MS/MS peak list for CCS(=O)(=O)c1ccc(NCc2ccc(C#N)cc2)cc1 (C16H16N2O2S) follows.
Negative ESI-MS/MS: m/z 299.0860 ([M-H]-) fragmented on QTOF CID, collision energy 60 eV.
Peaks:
93.002, 6% = C2H5O2S-; 102.034, 100% = C7H4N-; 221.071, 34%
Ion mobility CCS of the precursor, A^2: 187.1
